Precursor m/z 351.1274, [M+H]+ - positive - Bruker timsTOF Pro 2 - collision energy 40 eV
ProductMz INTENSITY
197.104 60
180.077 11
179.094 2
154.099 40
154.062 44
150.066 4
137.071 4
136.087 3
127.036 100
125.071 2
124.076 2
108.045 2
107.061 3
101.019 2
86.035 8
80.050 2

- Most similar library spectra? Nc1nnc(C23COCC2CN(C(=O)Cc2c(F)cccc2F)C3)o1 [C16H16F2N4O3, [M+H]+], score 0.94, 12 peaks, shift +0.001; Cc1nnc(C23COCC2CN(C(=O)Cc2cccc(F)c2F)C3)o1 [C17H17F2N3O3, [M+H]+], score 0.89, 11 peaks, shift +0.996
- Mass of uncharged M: 350.1190
- Formula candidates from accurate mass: C16H16F2N4O3 (+3.1 ppm), C15H24ClFN2O2S (-8.5 ppm), C9H24Cl2N6O4 (-10.0 ppm); 90 CHNOPSFCl formulas within 10 ppm
- Candidate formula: C16H16F2N4O3
- What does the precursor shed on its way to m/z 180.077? C8H7F2NO
- Structure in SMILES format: Nc1nnc(C23COCC2CN(C(=O)Cc2ccc(F)cc2F)C3)o1
